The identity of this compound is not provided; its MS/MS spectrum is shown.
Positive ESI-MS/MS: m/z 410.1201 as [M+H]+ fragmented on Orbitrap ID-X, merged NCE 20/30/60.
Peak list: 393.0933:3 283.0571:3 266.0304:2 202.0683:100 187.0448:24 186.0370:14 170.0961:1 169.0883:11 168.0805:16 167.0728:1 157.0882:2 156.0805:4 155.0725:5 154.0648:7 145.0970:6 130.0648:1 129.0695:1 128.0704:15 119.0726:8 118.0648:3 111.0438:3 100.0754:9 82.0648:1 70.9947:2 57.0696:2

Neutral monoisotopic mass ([M+H]+): 410.1201 - 1.0073 = 409.1128 Da
A 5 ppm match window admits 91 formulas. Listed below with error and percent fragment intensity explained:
C18H23N3O4S2 -0.4 ppm, 99%
C16H17F2N7O2S -1.0 ppm, 100%
C18H15N7O5 -1.6 ppm, 99%
C17H21FN5O2PS -2.3 ppm, 100%
Candidates C18H23N3O4S2 and C16H17F2N7O2S explain the spectrum equally; C18H23N3O4S2 is correct (-0.4 ppm, RDBE 9).
Sub-formulas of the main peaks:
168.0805 C12H10N+, loss of C6H14N2O4S2
145.0970 C6H13N2O2+, loss of C12H11NO2S2
128.0704 C6H10NO2+, loss of C12H14N2O2S2
119.0726 C8H9N+, loss of C10H15N2O4S2
100.0754 C5H10NO+, loss of C13H14N2O3S2
Assigned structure CC(NC(=O)CCCCC(N)=O)c1ccccc1NS(=O)(=O)c1cccs1; molecular formula C18H23N3O4S2.
